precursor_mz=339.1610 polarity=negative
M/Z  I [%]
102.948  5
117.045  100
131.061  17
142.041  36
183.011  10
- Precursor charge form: [M-H]-
- Assigned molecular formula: C22H20N4
- Assign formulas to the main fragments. 142.041 C8H4N3-, 131.061 C8H7N2-
- Give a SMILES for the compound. c1ccc(CNc2nc(NCc3ccccc3)c3ccccc3n2)cc1
- Proposed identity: DBeQ
- Which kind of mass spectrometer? Orbitrap ID-X
- CE: NCE 60%
